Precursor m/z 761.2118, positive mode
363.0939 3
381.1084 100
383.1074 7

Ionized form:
[2M+H]+
Molecule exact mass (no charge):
380.1018
Molecular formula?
C15H19F3N2O4S
Instrument:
Bruker timsTOF Pro 2
CE:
40 eV
Collision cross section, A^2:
254.6
